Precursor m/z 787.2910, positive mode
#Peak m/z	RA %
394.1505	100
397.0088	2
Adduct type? [2M+H]+
Give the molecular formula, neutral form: C18H18F3N5O2
MS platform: Bruker timsTOF Pro 2
Collision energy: 20 eV
CCS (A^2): 281.5
